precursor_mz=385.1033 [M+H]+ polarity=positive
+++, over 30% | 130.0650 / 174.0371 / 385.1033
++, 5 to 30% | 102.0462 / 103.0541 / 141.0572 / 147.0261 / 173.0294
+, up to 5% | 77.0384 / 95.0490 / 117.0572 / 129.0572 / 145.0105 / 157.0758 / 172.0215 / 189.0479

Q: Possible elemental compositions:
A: C20H20N2O2S2 (-1.6 ppm), C20H12N6O3 (-2.8 ppm), C22H15F3O3 (-3.4 ppm); 87 CHNOPSFCl formulas within 5 ppm
Q: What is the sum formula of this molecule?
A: C20H20N2O2S2
Q: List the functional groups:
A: sulfonamide; benzene ring; pyridine; thiophene
Q: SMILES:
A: O=S(=O)(NCc1cccnc1-c1cccs1)c1ccc2c(c1)CCCC2
Q: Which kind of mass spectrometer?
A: Orbitrap ID-X, MSn scans merged into one pseudo-MS2
Q: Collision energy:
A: stepped or merged NCE 15/20/40/45/60
